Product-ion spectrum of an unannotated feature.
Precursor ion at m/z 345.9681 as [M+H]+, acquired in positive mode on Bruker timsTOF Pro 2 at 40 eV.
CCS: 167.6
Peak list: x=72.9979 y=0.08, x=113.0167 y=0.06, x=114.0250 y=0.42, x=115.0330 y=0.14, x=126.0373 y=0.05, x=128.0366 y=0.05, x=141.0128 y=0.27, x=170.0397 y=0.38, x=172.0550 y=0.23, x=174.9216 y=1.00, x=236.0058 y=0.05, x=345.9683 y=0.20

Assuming [M+H]+, subtracting the adduct gives 345.9681 - 1.0073 = 344.9608 Da for the neutral.
The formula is C11H12BrN3OS2 (+0.9 ppm, RDBE 7).
Working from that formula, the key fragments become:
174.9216 C5H4BrS+, loss of C6H9N3OS
172.0550 C6H10N3OS+, loss of C5H3BrS
170.0397 C6H8N3OS+, loss of C5H5BrS
141.0128 C5H5N2OS+, loss of C6H8BrNS
126.0373 C6H8NS+, loss of C5H5BrN2OS
115.0330 C4H7N2S+, loss of C7H6BrNOS
114.0250 C4H6N2S+, loss of C7H7BrNOS
113.0167 C4H5N2S+, loss of C7H8BrNOS
Structural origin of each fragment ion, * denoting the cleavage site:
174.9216 *Cc1sccc1Br
172.0550 *N(C)C(=O)c1cnc(NC)s1
170.0397 *N(C)C(=O)c1cnc(NC)s1
141.0128 *C(=O)c1cnc(NC)s1
Formula C11H12BrN3OS2 - structure CNc1ncc(C(=O)N(C)Cc2sccc2Br)s1.
